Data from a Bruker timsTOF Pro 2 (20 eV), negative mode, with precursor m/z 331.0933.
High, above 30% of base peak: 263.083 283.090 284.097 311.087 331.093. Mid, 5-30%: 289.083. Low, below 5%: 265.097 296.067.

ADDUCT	[M-H]-
FORMULA	C17H17FN2O2S
SMILES	CSCc1ccc(NC(=O)c2ccc(F)c(NC(C)=O)c2)cc1
